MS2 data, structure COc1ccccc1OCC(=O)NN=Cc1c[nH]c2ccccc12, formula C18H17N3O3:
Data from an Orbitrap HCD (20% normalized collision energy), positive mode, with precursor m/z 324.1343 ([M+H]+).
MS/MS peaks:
- s (30-100%): 324.134 [C18H18N3O3+]; 172.087 [C10H10N3+]
- m (5-30%): 143.060 [C9H7N2+]; 200.082 [C11H10N3O+]; 201.090 [C11H11N3O+]; 170.060; 160.087 [C9H10N3+]; 137.060 [C8H9O2+]
